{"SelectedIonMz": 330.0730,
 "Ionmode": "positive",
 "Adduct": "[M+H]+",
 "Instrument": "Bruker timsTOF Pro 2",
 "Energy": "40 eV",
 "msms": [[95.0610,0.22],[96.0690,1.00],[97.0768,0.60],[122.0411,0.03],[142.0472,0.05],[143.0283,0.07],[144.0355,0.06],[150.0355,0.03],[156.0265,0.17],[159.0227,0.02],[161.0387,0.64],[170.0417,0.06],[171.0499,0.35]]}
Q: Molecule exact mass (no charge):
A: 329.0646
Q: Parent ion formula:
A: C13H14F2N3O3S+
Q: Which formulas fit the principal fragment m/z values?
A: 170.0417 C8H6F2NO+, 156.0265 C7H4F2NO+, 142.0472 C7H6F2N+, 97.0768 C5H9N2+, 96.0690 C5H8N2+
Q: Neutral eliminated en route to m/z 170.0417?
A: C5H8N2O2S
Q: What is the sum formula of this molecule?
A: C13H13F2N3O3S
Q: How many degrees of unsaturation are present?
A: 8
Q: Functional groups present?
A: aniline nitrogen; sulfonamide; benzene ring; pyrazole; aryl fluoride
Q: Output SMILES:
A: Cc1c(S(=O)(=O)N2CCOc3c2ccc(F)c3F)cnn1C
